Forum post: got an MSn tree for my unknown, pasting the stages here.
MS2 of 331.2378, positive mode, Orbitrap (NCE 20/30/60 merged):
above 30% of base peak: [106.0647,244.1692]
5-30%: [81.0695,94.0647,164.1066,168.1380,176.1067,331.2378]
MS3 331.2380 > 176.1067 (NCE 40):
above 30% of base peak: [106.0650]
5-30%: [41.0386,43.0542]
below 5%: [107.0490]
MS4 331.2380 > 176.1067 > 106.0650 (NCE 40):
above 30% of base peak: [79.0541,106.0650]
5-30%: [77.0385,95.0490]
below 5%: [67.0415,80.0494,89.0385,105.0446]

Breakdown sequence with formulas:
C20H31N2O2+ -(C9H17NO)-> C11H14NO+ -(C4H6O)-> C7H8N+
- Adduct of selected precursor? [M+H]+
- Which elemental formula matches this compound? C20H30N2O2
- Compound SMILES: CC(C)NC(=O)C1(c2ccc(NC(=O)C(C)C)cc2)CCCCC1
